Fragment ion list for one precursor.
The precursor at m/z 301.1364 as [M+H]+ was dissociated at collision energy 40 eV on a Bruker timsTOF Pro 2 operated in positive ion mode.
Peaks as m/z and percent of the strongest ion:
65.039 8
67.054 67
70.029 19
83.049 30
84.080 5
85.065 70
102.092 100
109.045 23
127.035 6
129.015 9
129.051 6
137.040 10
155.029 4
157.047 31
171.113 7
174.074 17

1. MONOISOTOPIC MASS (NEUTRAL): 300.1285
2. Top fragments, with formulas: 102.092 C5H12NO+; 85.065 C5H9O+; 67.054 C5H7+
3. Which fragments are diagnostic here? 109.045 = fluorobenzyl
4. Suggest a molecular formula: C14H18F2N2O3
5. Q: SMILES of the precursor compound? O=C(NCCOc1ccc(F)cc1F)NCC1CCOC1
6. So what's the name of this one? 1-[2-(2,4-difluorophenoxy)ethyl]-3-[(oxolan-3-yl)methyl]urea
